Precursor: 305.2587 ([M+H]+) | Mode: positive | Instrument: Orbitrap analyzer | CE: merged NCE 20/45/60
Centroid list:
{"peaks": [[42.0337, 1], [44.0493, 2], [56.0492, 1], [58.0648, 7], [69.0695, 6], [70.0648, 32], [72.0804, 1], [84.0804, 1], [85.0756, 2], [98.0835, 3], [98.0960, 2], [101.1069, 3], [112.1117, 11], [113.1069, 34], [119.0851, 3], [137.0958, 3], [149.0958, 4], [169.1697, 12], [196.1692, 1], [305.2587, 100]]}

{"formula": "C19H32N2O", "groups": "tertiary amine, benzene ring, piperazine", "smiles": "Cc1ccc(C)c(OCCCCCN2CCN(C)CC2)c1C", "name": "5-(4-methyl-1-piperazinyl)pentyl 2,3,6-trimethylphenyl ether"}
